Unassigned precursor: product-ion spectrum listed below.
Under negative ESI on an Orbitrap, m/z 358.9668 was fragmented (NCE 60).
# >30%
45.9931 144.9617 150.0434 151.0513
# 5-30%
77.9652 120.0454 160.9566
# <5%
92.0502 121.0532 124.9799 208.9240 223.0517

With [M-H]- as the ion type, we get M = 358.9668 + 1.0073 = 359.9741.
Formula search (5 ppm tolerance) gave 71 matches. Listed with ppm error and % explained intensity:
C13H10Cl2N2O4S +0.7 ppm, 100%
C12H10ClN2O5PS +1.2 ppm, 98%
C10H12ClF2N2O2PS2 +1.8 ppm, 98%
C9H11ClFN2O6PS -2.0 ppm, 98%
C10H11Cl2FN2O5S -2.5 ppm, 100%
Rather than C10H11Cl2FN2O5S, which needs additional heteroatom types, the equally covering C13H10Cl2N2O4S is selected (+0.7 ppm, RDBE 9).
Can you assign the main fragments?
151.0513 C7H7N2O2-, loss of C6H2Cl2O2S
150.0434 C7H6N2O2-, loss of C6H3Cl2O2S
144.9617 C6H3Cl2-, loss of C7H6N2O4S
121.0532 C7H7NO-, loss of C6H2Cl2NO3S
120.0454 C7H6NO-, loss of C6H3Cl2NO3S
77.9652 NO2S-, loss of C13H9Cl2NO2
45.9931 NO2-, loss of C13H9Cl2NO2S
Everything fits Cc1cc([N+](=O)[O-])ccc1NS(=O)(=O)c1cc(Cl)ccc1Cl, a C13H10Cl2N2O4S molecule.
Alternative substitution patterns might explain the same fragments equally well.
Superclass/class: Sulfanilides
